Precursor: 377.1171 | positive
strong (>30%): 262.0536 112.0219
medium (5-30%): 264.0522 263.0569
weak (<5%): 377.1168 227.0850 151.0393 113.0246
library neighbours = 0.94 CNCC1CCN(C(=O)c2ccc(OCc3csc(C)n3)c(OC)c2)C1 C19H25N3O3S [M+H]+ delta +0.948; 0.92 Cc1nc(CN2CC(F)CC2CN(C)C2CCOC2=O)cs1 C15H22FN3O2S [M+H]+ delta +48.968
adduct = [M+H]+
formula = C18H20N2O5S
precursor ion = C18H21N2O5S+
fragments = 262.0536 C13H12NO3S+, 151.0393 C8H7O3+, 112.0219 C5H6NS+
smiles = COc1cc(C(=O)N2CCCC2C(=O)O)ccc1OCc1csc(C)n1
instrument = Bruker timsTOF Pro 2
collision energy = 20 eV
ccs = 188.9
